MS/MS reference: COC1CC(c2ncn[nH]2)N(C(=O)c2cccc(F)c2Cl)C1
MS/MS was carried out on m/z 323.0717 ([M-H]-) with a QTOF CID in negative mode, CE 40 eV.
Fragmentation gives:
	106.0406:602
	107.0500:362
	118.0412:428
	120.0331:224
	133.0525:228
	134.0380:165
	153.9864:416
	161.0478:999
